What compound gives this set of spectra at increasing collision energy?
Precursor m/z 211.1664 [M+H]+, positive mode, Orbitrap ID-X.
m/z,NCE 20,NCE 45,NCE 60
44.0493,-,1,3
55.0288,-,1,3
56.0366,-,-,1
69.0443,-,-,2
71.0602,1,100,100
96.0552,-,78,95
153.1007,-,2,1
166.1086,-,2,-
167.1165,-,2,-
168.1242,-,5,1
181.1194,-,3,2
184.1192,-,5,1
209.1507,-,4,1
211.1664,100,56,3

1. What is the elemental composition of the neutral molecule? C9H18N6
2. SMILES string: n1c(N(C)C)nc(N(C)C)nc1N(C)C
3. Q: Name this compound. altretamine
